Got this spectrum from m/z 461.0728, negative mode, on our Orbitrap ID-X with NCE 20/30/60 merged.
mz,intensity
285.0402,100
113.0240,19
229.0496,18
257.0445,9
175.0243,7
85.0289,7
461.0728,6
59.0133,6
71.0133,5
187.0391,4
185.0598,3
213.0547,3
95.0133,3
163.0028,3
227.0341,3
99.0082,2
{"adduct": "[M-H]-", "candidate_formulas": "C21H18O12 (+0.5 ppm), C17H20ClF5N2O3S (-0.6 ppm), C17H18Cl2F6N4 (-2.6 ppm), C12H25Cl2FN2O11 (-4.0 ppm); 218 CHNOPSFCl formulas within 5 ppm", "formula": "C21H18O12", "diagnostic_ions": "175.0243 = glucuronate minus water, 113.0240 = hexuronic-acid or hexose ring fragment, 59.0133 = acetate or sugar cross-ring ion", "groups": "carboxylic acid, phenol, alcohol, glycoside, benzene ring", "smiles": "c1(O)ccc(-c2oc3cc(O)cc(O)c3c(=O)c2OC2OC(C(=O)O)C(O)C(O)C2O)cc1", "name": "Kaempferol 3-O-glucuronide", "reported_from": "Centella asiatica, Phaseolus vulgaris and others"}
